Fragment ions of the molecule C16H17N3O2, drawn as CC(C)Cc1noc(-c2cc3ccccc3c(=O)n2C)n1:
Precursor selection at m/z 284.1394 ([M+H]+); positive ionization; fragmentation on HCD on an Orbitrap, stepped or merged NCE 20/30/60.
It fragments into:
{"data": [[89.038, 61], [91.054, 2], [103.054, 15], [116.049, 2, "C8H6N+"], [117.033, 4], [130.065, 4, "C9H8N+"], [131.049, 56], [143.036, 3, "C9H5NO+"], [158.060, 100, "C10H8NO+"], [160.076, 4, "C10H10NO+"], [186.055, 92], [228.077, 9, "C12H10N3O2+"], [284.140, 73, "C16H18N3O2+"]]}
